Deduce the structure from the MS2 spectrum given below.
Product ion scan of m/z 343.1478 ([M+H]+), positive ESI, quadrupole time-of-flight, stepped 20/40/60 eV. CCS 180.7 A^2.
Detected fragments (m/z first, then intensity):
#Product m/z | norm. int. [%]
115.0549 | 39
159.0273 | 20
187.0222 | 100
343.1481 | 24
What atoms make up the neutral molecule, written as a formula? C19H22N2O2S
2D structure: CCNC(=O)C1CCN(C(=O)c2cscc2-c2ccccc2)CC1
